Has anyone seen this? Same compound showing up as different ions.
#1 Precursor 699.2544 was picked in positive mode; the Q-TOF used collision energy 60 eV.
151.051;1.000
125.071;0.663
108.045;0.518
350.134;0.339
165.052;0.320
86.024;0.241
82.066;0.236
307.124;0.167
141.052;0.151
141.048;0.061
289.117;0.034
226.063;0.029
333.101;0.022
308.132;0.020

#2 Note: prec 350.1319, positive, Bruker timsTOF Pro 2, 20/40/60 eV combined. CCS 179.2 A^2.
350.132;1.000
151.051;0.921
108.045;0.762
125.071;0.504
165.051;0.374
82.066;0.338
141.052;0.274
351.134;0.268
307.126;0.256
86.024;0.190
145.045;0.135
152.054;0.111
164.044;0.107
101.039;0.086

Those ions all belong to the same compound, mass 349.1236 from 699.2544 as [2M+H]+, 349.1246 from 350.1319 as [M+H]+.
1. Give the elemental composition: C17H17F2N3O3
2. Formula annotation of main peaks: from the [M+H]+ precursor, 165.051 C10H7F2+; 151.051 C7H7N2O2+; 125.071 C6H9N2O+; 108.045 C6H6NO+; 82.066 C5H8N+
3. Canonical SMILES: O=C(c1cc(C(N)=O)cn1C)N1CC(O)CC1c1ccc(F)c(F)c1
